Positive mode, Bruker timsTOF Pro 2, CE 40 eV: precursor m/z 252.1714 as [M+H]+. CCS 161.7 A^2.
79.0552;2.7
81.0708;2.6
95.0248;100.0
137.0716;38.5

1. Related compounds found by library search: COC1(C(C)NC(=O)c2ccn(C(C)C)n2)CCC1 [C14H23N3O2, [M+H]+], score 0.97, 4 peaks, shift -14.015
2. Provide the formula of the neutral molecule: C13H21N3O2
3. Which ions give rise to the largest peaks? 137.0716 C7H9N2O+, 95.0248 C4H3N2O+
4. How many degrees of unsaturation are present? 5
5. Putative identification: N-[(oxan-2-yl)methyl]-1-(propan-2-yl)-1H-pyrazole-3-carboxamide
6. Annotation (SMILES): CC(C)n1ccc(C(=O)NCC2CCCCO2)n1
